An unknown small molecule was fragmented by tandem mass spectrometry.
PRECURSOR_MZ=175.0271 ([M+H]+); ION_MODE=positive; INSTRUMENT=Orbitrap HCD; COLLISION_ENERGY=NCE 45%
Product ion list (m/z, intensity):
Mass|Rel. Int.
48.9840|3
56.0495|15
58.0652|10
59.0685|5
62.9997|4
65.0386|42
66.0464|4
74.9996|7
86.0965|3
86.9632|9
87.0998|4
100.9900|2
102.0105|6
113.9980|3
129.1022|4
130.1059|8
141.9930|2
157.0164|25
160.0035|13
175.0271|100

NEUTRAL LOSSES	CH3 (a methyl radical) to 160.0035; H2O (water) to 157.0164
FORMULA	C6H7ClN2O2
SMILES	CCc1[nH]nc(C(=O)O)c1Cl
NAME	4-chloro-3-ethyl-1H-pyrazole-5-carboxylic acid
